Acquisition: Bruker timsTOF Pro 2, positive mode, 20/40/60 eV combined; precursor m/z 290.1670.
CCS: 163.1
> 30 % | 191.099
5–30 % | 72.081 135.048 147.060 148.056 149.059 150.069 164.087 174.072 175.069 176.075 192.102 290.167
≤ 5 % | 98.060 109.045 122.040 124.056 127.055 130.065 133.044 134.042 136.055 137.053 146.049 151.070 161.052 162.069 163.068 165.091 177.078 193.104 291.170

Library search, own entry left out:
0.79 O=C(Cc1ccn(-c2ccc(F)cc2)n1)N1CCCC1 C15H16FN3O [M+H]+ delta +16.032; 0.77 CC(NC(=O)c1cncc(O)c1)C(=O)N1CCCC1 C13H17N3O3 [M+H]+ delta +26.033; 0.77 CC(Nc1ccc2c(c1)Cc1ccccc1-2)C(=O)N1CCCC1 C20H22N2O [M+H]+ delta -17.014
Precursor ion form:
[M+H]+
Top-ranked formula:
C16H20FN3O
Characteristic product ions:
72.081 = valine immonium
How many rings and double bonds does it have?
8
Report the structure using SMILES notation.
N#Cc1cc(F)ccc1NC(C(=O)N1CCCC1)C(C)C
Any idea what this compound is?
5-fluoro-2-{[(2S)-3-methyl-1-oxo-1-(pyrrolidin-1-yl)butan-2-yl]amino}benzonitrile
